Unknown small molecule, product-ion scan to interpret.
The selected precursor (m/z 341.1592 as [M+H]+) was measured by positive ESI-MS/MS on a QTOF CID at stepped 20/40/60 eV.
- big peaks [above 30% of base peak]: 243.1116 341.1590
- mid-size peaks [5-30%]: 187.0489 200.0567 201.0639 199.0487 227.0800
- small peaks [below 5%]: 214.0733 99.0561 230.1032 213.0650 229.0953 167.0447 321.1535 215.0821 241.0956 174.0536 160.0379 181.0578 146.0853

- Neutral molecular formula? C16H19F3N4O
- Canonical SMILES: CCc1nnc(CNc2cc(C(F)(F)F)ccc2N2CCCC2)o1
